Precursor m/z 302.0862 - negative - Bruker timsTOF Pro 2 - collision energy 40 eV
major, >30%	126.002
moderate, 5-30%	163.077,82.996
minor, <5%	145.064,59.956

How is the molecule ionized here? [M-H]-
Mass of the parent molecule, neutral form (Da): 303.0929
Formulas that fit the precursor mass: C16H17NO3S (+1.9 ppm), C12H17NO8 (-6.4 ppm), C13H21NO3S2 (-9.3 ppm); 45 CHNOPSFCl formulas within 10 ppm
Provide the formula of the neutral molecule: C16H17NO3S
Annotated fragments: 163.077 C10H11O2-, 126.002 C5H4NOS-, 82.996 C4H3S-
Structure, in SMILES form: C(c1ccc(C)cc1)C(CNC(=O)c1ccsc1)C(=O)O
